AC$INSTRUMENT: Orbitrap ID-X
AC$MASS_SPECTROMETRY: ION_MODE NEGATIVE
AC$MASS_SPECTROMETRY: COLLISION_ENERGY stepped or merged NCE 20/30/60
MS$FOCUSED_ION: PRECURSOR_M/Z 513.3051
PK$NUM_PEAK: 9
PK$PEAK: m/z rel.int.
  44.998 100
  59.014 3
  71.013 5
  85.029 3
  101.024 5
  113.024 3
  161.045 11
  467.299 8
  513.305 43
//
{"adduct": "[M+HCOO]-", "candidate_formulas": "C19H41FN6O6 (-0.6 ppm), C24H46F2O4S (-3.4 ppm), C20H37FN10O2 (-3.4 ppm), C26H44O7 (-3.9 ppm), C25H44F4OS (+4.3 ppm); 37 CHNOPSFCl formulas within 5 ppm", "formula": "C26H44O7", "fragments": "467.299 C26H43O7-; 161.045 C6H9O5-; 101.024 C4H5O3-; 71.013 C3H3O2-; 44.998 CHO2-", "neutral_losses": "CH2O2 (formic acid from the adduct) to 467.299", "groups": "alcohol; glycoside", "smiles": "CC1(O)CC23CCC4C(C)(C)C(OC5OC(CO)C(O)C(O)C5O)CCC4(C)C2CCC1C3"}
